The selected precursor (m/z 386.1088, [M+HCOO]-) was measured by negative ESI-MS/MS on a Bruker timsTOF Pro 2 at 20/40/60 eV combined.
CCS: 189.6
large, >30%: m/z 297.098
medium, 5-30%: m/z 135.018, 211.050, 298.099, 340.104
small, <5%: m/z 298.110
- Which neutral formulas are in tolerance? C16H18ClF2N3O (-0.1 ppm), C14H14F3N5O2 (+1.9 ppm), C11H16ClN9O2 (-2.8 ppm), C13H18F3NO6 (+5.8 ppm), C20H12FN5 (+8.6 ppm); 66 CHNOPSFCl formulas within 10 ppm
- Which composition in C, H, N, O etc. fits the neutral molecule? C14H14F3N5O2
- Precursor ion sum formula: C15H15F3N5O4-
- What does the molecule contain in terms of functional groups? amide; urea; benzene ring; pyrazole; trifluoromethyl
- Which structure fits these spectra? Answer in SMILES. NC(=O)NCC(=O)NCc1ccc(-n2ccc(C(F)(F)F)n2)cc1
